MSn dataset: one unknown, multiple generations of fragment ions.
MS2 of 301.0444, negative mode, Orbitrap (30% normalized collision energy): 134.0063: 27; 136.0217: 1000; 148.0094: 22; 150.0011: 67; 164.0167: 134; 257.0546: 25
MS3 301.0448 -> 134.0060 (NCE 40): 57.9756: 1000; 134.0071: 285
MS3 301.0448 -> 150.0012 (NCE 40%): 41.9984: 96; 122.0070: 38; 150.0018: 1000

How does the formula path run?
C15H10FN2O2S- -(C8H6FNO2)-> C7H4NS-
C15H10FN2O2S- -(C8H6FNO)-> C7H4NOS-
{"adduct": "[M-H]-", "formula": "C15H11FN2O2S", "smiles": "O=C(Cn1c(=O)sc2ccccc21)Nc1cccc(F)c1", "name": "N-(3-fluorophenyl)-2-(2-oxo-1,3-benzothiazol-3(2H)-yl)acetamide"}
